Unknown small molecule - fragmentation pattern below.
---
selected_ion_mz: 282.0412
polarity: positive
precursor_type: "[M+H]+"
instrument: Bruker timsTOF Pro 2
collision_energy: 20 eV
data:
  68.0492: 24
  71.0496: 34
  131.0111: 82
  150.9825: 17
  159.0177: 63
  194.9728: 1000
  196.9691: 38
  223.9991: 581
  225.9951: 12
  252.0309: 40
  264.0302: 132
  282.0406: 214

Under [M+H]+, neutral M equals 282.0412 - 1.0073 = 281.0339 Da.
formula_candidates=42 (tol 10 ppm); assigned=C10H10F3NO3S; error=+2.0 ppm; rdbe=5
Interpreting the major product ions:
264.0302 C10H9F3NO2S+, loss of water (H2O)
252.0309 C9H9F3NO2S+, loss of formaldehyde (CH2O)
223.9991 C7H5F3NO2S+, loss of C3H6O
194.9728 C6H2F3O2S+, loss of C4H9NO
131.0111 C6H2F3+, loss of C4H9NO3S
71.0496 C4H7O+, loss of C6H4F3NO2S
Structural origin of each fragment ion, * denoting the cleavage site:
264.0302 *CC1CN(S(=O)(=O)c2cc(F)c(F)c(F)c2)C1
252.0309 *C1CN(S(=O)(=O)c2cc(F)c(F)c(F)c2)C1
194.9728 *S(=O)(=O)c1cc(F)c(F)c(F)c1
131.0111 *c1cc(F)c(F)c(F)c1
On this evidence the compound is [1-(3,4,5-trifluorobenzenesulfonyl)azetidin-3-yl]methanol (C10H10F3NO3S), SMILES O=S(=O)(c1cc(F)c(F)c(F)c1)N1CC(CO)C1.
Closely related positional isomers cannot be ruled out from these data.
